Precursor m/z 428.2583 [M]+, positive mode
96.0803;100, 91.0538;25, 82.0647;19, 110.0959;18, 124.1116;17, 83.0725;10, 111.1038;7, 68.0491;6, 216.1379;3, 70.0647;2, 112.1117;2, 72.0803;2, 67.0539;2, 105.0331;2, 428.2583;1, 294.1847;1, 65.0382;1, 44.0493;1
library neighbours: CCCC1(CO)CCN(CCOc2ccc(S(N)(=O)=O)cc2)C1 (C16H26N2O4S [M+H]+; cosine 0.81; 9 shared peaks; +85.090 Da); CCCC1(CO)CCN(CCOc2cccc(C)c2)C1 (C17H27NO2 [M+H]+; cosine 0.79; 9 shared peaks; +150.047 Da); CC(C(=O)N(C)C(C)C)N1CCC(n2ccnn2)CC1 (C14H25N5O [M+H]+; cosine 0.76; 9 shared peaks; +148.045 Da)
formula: C29H34NO2+
name: Umeclidinium
smiles: OC(c1ccccc1)(c1ccccc1)C12CC[N+](CCOCc3ccccc3)(CC1)CC2
instrument: Orbitrap ID-X
collision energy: 60% (normalized)
